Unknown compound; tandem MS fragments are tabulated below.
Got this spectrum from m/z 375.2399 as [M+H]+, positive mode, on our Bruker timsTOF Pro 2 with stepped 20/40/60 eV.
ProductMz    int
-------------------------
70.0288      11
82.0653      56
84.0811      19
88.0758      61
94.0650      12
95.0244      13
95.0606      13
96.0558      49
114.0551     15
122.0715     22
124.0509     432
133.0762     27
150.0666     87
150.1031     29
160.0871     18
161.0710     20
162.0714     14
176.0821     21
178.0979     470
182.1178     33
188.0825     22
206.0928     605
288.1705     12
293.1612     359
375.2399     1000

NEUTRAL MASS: 374.2318
FRAGMENTS: 293.1612 C14H21N4O3+; 206.0928 C10H12N3O2+; 178.0979 C9H12N3O+; 150.0666 C7H8N3O+; 124.0509 C5H6N3O+
FORMULA: C20H30N4O3
SMILES: C1CCCC1COc1cncc(N2CCC(C(=O)N3CCOCC3)CC2)n1
